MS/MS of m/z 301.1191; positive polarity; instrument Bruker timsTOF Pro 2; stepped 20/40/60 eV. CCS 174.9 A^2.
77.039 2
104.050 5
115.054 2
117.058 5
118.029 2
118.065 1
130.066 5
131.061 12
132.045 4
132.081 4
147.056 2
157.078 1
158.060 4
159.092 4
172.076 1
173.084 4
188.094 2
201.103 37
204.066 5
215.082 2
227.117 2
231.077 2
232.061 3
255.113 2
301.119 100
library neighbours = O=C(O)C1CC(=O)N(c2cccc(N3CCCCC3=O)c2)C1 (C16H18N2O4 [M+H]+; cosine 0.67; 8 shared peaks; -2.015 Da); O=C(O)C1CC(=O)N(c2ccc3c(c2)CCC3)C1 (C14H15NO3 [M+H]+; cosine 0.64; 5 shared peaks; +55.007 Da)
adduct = [M+H]+
formula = C16H16N2O4
fragments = 204.066 C11H10NO3+; 201.103 C12H13N2O+; 130.066 C9H8N+; 117.058 C8H7N+; 104.050 C7H6N+
smiles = Cc1nc(-c2cccc(N3CC(C(=O)O)CC3=O)c2)oc1C
